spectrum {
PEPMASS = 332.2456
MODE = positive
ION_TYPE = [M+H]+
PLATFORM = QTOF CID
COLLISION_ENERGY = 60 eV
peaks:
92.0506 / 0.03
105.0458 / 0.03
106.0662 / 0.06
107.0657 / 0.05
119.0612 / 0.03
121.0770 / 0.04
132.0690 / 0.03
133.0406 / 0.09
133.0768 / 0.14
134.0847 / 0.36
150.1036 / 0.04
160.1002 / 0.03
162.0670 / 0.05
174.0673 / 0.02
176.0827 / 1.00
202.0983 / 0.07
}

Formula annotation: C18H29N5O. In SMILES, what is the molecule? CN1CCN(c2ccc(CNC(=O)NC3CCCCC3)cn2)CC1.
